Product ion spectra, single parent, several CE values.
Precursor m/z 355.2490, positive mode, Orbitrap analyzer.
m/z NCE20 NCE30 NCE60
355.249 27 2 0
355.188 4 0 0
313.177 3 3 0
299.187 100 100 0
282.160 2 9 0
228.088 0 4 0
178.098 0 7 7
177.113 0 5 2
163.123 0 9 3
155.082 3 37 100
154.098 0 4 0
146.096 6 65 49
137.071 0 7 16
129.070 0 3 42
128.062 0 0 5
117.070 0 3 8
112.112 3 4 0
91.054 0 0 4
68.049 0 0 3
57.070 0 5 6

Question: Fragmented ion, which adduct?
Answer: [M+H]+
Question: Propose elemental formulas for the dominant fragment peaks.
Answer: 299.187 C17H23N4O+, 146.096 C10H12N+, 137.071 C7H9N2O+, 129.070 C10H9+
Question: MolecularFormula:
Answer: C21H30N4O
Question: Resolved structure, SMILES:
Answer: CC(C)c1cc(C(=O)N2CC(N)C(c3ccccc3)C2)nn1C(C)(C)C
Question: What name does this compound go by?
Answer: (3S,4R)-1-[1-tert-butyl-5-(propan-2-yl)-1H-pyrazole-3-carbonyl]-4-phenylpyrrolidin-3-amine
